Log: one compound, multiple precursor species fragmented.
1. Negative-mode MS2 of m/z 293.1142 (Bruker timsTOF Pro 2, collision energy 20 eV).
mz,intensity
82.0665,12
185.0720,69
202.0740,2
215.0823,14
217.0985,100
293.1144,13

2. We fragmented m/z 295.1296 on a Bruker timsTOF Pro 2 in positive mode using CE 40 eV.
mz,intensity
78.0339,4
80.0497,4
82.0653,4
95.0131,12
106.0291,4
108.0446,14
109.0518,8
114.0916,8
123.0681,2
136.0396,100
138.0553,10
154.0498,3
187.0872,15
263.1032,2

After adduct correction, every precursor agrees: 294.1215 from 293.1142 as [M-H]-; 294.1223 from 295.1296 as [M+H]+.
FORMULA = C14H18N2O5
FRAGMENTS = from the [M-H]- precursor, 217.0985 C12H13N2O2-, 215.0823 C12H11N2O2-, 185.0720 C11H9N2O-, 82.0665 C5H8N-
SMILES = COCC1(C(=O)O)CCCN1C(=O)c1ccc(OC)nc1
